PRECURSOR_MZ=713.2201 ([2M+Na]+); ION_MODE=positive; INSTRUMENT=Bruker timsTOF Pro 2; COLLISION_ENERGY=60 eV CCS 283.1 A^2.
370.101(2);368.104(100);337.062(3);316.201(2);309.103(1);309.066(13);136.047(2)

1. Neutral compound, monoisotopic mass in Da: 345.1147
2. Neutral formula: C17H19N3O3S
3. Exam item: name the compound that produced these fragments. 2-(4-hydroxyphenyl)-N-[1-(methylcarbamoyl)cyclopentyl]-1,3-thiazole-4-carboxamide
4. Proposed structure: CNC(=O)C1(NC(=O)c2csc(-c3ccc(O)cc3)n2)CCCC1
